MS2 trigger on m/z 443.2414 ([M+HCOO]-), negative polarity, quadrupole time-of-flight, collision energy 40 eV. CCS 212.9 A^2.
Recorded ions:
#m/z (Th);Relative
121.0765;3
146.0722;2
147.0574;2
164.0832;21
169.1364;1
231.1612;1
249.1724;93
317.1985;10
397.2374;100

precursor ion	C22H31N6O4-
fragments	397.2374 C21H29N6O2-; 249.1724 C13H21N4O-; 164.0832 C8H10N3O-
formula	C21H30N6O2
rdbe	10
groups	amide; imidazole
smiles	CC(C)C(CNC(=O)C1CCn2cncc2C1)NC(=O)C1CCn2cncc2C1
